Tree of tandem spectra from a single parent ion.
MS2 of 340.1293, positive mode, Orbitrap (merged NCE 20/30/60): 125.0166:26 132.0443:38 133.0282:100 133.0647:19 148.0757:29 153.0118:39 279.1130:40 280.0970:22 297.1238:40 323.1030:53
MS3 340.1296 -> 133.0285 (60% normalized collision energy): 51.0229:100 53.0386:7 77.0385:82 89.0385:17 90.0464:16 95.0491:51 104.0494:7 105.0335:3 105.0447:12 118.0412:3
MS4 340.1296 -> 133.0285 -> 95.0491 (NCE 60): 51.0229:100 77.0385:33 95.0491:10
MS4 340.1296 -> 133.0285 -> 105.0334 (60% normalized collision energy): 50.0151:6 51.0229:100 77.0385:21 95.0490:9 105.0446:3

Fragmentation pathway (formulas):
C18H18N3O4+ -(C10H13N3O2)-> C8H5O2+ -(CO)-> C7H5O+
1. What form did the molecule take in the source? [M+H]+
2. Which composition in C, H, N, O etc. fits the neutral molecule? C18H17N3O4
3. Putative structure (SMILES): COc1ccc(C(CC2OC(=O)c3ccccc32)=NNC(N)=O)cc1
